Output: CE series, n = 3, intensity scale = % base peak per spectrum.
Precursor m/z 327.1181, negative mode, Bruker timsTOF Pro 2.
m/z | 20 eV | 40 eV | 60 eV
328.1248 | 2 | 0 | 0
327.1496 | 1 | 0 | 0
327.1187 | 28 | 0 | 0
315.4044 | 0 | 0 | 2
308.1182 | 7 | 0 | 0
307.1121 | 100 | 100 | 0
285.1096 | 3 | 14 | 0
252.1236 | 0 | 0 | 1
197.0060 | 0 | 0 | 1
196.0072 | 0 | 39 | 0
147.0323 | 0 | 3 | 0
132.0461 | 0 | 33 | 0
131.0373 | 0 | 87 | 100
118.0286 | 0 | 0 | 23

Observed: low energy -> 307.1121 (C15H19N2O3S-) base peak; high energy -> 131.0373 (C8H5NO-) base peak.
Adduct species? [M-H]-
Which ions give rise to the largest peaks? 307.1121 C15H19N2O3S-; 285.1096 C13H18FN2O2S-; 196.0072 C8H6NO3S-; 132.0461 C8H6NO-; 131.0373 C8H5NO-; 118.0286 C7H4NO-
Which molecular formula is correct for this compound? C15H21FN2O3S
Which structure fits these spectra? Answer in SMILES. CC(=O)Nc1cc(S(=O)(=O)NCC2(C)CCCC2)ccc1F
